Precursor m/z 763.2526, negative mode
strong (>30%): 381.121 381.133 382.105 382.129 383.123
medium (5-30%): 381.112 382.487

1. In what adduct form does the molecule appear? [2M-H]-
2. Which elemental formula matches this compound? C19H19ClN6O
3. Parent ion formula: C38H37Cl2N12O2-
4. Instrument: Bruker timsTOF Pro 2
5. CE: 40 eV
6. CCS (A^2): 267.1
